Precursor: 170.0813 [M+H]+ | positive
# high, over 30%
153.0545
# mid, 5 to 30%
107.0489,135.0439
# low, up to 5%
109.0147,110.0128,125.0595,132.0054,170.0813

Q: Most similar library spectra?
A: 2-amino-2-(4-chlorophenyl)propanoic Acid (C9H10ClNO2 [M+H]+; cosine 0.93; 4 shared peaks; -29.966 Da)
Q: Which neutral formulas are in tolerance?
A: C8H11NO3 (+0.8 ppm), C6H13F2NS (+2.1 ppm)
Q: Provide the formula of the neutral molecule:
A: C8H11NO3
Q: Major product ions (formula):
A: 153.0545 C8H9O3+, 135.0439 C8H7O2+, 107.0489 C7H7O+
Q: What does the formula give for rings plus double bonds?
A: 4
Q: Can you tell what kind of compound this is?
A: Phenols
Q: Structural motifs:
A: phenol; primary amine; benzene ring
Q: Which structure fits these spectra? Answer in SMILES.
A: NCCc1cc(O)c(O)c(O)c1
Q: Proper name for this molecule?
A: 5-Hydroxydopamine
Q: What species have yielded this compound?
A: Vachellia rigidula
Q: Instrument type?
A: Orbitrap ID-X
Q: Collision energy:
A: NCE 20
